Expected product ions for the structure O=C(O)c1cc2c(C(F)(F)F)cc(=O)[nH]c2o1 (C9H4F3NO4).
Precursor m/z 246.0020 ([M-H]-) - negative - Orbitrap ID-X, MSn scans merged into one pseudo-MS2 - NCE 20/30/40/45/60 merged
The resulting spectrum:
+++ [> 30 %]:
86.0035 [C6N-] 106.0097 134.0045 154.0107 [C7H2F2NO-] 202.0115 [C8H3F3NO2-] 246.0012 [C9H3F3NO4-]
++ [5–30 %]:
50.0034 89.9984 113.9984 158.0220 [C7H3F3N-] 159.0059 174.0168 [C7H3F3NO-]
